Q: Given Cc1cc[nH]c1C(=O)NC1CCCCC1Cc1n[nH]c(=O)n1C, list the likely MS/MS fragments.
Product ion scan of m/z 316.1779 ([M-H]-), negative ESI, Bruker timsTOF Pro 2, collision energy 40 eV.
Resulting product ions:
m/z 209.1412 intensidad 100 <C10H17N4O->
m/z 80.0510 intensidad 58 <C5H6N->
m/z 111.0445 intensidad 19
m/z 192.1139 intensidad 15 <C10H14N3O->
m/z 235.1195 intensidad 11 <C11H15N4O2->
m/z 316.1789 intensidad 8 <C16H22N5O2->
m/z 260.1770 intensidad 7
m/z 194.1175 intensidad 6
m/z 123.0561 intensidad 5 <C6H7N2O->
Ion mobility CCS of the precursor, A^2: 179.9
